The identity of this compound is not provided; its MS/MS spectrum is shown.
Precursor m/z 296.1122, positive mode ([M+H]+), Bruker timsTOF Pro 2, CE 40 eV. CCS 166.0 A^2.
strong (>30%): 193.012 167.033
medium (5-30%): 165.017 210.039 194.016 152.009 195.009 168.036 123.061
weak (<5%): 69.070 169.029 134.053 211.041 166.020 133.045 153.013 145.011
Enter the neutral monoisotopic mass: 295.1042. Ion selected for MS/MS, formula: C15H19FNO2S+. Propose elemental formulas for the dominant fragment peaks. 210.039 C10H9FNOS+; 193.012 C10H6FOS+; 167.033 C9H8FS+; 165.017 C9H6FS+; 152.009 C8H5FS+. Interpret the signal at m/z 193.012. C10H6FOS+. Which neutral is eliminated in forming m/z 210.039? C5H10O. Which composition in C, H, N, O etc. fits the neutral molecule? C15H18FNO2S. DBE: 7. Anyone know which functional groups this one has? amide; alcohol; benzene ring; thiophene; aryl fluoride. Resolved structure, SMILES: Cc1c(C(=O)NC(C)(C)CCO)sc2cccc(F)c12.
